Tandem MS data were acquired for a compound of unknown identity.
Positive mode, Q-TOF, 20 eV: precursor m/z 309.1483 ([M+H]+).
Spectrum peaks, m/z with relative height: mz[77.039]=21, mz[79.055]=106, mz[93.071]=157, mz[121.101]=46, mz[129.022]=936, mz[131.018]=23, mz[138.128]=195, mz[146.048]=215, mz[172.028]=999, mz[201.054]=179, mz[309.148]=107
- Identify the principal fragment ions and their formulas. 201.054 C7H10ClN4O+, 172.028 C6H7ClN3O+, 146.048 C5H9ClN3+, 138.128 C9H16N+, 129.022 C5H6ClN2+
- Which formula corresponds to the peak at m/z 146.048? C5H9ClN3+
- Molecular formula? C15H21ClN4O
- Assigned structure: Cn1cc(Cl)c(CNC(=O)N2CC(C3CC3)C2C2CC2)n1
